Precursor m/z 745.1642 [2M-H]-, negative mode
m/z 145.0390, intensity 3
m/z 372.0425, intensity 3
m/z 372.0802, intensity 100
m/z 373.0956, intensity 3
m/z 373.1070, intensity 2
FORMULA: C18H13F2N3O4
FRAGMENTS: 372.0802 C18H12F2N3O4-
INSTRUMENT: Bruker timsTOF Pro 2
COLLISION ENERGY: 20 eV
CCS: 258.1
